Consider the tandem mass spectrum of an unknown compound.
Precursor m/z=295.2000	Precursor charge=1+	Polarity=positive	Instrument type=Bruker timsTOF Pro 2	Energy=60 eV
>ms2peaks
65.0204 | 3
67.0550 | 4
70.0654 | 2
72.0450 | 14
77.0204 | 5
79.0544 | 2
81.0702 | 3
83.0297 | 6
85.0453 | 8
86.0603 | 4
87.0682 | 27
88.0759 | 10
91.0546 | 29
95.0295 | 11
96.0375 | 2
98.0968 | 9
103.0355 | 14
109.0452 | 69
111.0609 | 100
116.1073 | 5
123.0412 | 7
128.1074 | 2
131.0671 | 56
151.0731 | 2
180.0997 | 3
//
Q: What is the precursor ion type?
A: [M+H]+
Q: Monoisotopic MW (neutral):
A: 294.1919
Q: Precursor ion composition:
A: C14H26F3N2O+
Q: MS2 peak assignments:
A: 131.0671 C7H9F2+, 111.0609 C7H8F+, 109.0452 C7H6F+, 103.0355 C5H5F2+, 91.0546 C7H7+, 88.0759 C4H10NO+, 87.0682 C4H9NO+, 72.0450 C3H6NO+
Q: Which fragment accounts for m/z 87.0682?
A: C4H9NO+
Q: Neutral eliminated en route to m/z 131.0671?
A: C7H17FN2O
Q: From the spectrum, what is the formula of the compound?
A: C14H25F3N2O
Q: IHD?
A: 2
Q: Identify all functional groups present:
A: amide, secondary amine, trifluoromethyl
Q: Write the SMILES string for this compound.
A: CCNC(=O)C(C)(C)CNC1CCCC(C(F)(F)F)C1
